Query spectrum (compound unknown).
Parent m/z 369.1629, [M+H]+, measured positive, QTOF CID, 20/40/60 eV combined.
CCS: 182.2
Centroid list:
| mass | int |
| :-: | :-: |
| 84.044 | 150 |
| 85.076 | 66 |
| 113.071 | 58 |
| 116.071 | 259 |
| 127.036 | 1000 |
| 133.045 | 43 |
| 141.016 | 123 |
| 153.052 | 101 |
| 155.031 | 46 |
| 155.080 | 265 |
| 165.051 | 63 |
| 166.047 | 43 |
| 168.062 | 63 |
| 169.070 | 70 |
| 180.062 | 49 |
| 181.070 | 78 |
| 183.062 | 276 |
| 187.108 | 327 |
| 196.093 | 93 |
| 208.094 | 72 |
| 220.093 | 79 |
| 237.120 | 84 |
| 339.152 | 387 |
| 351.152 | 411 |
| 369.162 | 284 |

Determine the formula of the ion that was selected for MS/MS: C18H23F2N2O4+. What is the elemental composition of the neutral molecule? C18H22F2N2O4. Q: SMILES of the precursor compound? COC(=O)CCN1CCC(NC2CCOC2c2ccc(F)c(F)c2)C1=O.
